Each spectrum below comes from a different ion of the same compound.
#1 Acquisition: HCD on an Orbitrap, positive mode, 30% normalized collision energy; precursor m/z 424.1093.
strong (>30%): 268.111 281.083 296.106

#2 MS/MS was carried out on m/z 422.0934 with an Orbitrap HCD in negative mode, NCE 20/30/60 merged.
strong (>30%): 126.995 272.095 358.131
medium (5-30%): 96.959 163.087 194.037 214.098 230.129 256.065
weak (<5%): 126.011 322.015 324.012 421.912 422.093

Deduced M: 423.1020 from 424.1093 as [M+H]+, 423.1007 from 422.0934 as [M-H]-.
{"formula": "C19H22ClN3O4S", "fragments": "from the [M+H]+ precursor, 296.106 C13H18N3O3S+; 281.083 C17H14ClN2+; 268.111 C12H18N3O2S+", "smiles": "Cc1cc2c(cc1NC(=O)C(C)(C)Oc1ccc(Cl)cc1)N(C)S(=O)(=O)N2C"}
